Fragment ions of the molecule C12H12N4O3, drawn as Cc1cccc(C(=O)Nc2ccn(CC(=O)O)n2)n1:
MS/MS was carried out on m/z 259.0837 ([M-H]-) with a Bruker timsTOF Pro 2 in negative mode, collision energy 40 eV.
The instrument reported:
```
92.050 Th / 39
122.037 Th / 10
135.056 Th / 100
```
